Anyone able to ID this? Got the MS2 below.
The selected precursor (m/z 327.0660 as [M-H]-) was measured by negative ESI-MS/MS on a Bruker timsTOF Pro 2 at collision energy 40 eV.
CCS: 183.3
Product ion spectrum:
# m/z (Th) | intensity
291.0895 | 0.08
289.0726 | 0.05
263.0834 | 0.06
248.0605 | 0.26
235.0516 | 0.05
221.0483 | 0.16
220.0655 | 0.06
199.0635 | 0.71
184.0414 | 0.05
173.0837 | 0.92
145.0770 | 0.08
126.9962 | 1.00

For [M-H]- the neutral molecule weighs 327.0660 + 1.0073 = 328.0733.
92 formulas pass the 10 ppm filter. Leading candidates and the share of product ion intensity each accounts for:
C9H13ClN10S -0.3 ppm, 100%
C8H15Cl2FN8O +0.9 ppm, 99%
C16H13ClN4O2 +1.7 ppm, 99%
Candidates C16H13ClN4O2 and C9H13ClN10S share identical fragment coverage; final call C16H13ClN4O2 (+1.7 ppm, RDBE 12).
Taking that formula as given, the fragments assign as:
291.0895 C16H11N4O2-, loss of hydrogen chloride (ClH)
173.0837 C9H9N4-, loss of C7H3ClO2
126.9962 C6H4ClO-, loss of C10H8N4O
The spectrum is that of 3-chloro-4-hydroxy-N-[3-(5-methyl-1H-1,2,4-triazol-3-yl)phenyl]benzamide, C16H13ClN4O2, SMILES Cc1nc(-c2cccc(NC(=O)c3ccc(O)c(Cl)c3)c2)n[nH]1.
